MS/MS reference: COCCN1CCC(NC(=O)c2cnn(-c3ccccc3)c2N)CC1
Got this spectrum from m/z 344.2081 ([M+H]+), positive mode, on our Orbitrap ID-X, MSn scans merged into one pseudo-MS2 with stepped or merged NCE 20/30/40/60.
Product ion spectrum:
Tall (> 30 %)	119.0603 [C7H7N2+] / 131.0603 / 186.0662 [C10H8N3O+]
Medium (5–30 %)	55.0542 [C4H7+] / 65.0385 [C5H5+] / 77.0385 [C6H5+] / 95.0491 [C6H7O+] / 104.0494 / 114.0338 / 142.1226 [C8H16NO+] / 159.1491 [C8H19N2O+] / 344.2077 [C18H26N5O2+]
